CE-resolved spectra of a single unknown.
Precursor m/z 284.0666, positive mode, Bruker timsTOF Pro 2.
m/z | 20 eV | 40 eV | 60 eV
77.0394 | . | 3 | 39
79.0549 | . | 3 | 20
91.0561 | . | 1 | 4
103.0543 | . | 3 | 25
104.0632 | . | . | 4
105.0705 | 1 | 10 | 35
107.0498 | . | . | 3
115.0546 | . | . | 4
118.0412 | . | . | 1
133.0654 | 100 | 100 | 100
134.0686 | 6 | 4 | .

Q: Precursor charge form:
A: [M+H]+
Q: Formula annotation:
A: C12H11F2N3OS
Q: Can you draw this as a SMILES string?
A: FC(F)c1nnc(NCc2ccc3c(c2)CCO3)s1
Q: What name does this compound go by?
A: 5-(difluoromethyl)-N-[(2,3-dihydro-1-benzofuran-5-yl)methyl]-1,3,4-thiadiazol-2-amine
